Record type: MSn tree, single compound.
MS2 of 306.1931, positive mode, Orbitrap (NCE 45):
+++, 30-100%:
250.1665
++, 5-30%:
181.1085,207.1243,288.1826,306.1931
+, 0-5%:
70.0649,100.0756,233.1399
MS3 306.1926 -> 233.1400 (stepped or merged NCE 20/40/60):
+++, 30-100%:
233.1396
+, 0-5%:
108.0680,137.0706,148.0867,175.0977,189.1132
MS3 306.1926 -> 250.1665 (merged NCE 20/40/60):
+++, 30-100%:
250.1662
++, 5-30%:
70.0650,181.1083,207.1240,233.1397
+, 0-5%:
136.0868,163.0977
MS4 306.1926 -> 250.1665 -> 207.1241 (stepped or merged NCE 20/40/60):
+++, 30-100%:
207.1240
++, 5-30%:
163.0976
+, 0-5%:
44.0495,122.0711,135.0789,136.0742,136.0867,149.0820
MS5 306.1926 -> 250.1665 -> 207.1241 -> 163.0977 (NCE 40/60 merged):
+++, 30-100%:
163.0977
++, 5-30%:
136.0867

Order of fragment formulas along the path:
C15H24N5O2+ -(C3H7NO)-> C12H17N4O+
C15H24N5O2+ -(C3H4O)-> C12H20N5O+ -(C2H5N)-> C10H15N4O+ -(C2H4O)-> C8H11N4+
{"adduct": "[M+H]+", "formula": "C15H23N5O2", "smiles": "CCC(=O)N1CCN(c2cc(N3CCOCC3)cnn2)CC1"}
